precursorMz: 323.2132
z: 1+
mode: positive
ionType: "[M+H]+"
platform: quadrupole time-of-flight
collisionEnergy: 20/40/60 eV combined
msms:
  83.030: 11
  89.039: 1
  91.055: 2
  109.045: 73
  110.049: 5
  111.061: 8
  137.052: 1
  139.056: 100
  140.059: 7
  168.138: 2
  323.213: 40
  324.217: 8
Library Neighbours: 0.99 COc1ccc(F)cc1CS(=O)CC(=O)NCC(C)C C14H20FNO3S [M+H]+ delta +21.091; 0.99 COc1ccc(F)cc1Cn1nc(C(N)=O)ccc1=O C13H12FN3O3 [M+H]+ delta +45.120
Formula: C18H27FN2O2
Precursor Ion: C18H28FN2O2+
Smiles: COc1ccc(F)cc1CNC1CCN(C(=O)C(C)(C)C)CC1
